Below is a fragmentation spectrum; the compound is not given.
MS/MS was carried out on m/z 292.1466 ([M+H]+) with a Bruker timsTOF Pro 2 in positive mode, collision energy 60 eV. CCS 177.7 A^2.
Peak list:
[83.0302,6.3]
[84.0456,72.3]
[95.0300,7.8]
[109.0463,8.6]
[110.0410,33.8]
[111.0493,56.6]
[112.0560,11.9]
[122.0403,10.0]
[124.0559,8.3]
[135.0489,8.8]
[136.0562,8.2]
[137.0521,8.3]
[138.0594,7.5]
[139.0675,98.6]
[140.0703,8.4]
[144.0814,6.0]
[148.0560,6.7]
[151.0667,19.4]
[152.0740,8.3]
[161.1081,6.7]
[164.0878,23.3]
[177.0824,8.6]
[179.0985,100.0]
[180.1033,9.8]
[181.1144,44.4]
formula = C15H18FN3O2
smiles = O=C1CCC(C(=O)Nc2cc(F)cc(N3CCCC3)c2)N1
name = N-[3-fluoro-5-(pyrrolidin-1-yl)phenyl]-5-oxopyrrolidine-2-carboxamide
